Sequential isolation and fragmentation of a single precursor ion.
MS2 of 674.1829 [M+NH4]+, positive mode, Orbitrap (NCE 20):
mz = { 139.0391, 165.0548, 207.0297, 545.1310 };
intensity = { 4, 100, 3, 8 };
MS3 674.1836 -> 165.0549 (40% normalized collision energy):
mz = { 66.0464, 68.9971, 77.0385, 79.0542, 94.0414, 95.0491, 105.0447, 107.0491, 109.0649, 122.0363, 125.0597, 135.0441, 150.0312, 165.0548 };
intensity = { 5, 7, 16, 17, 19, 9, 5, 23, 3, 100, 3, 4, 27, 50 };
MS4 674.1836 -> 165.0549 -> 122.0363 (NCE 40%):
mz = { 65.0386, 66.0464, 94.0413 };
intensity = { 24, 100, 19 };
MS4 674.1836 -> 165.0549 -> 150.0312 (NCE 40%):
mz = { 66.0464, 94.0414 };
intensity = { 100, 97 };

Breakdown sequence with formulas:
C30H32N3O15+ -(C21H23N3O12)-> C9H9O3+ -(C2H3O)-> C7H6O2+
C30H32N3O15+ -(C21H23N3O12)-> C9H9O3+ -(CH3)-> C8H6O3+
{"formula": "C30H28N2O15", "smiles": "C=C(Oc1cc(C(=O)OCC2OC(n3ccc(=O)[nH]c3=O)C(OC(C)=O)C2OC(=O)c2c(C)cc(O)cc2OC)ccc1O)C(=O)O"}
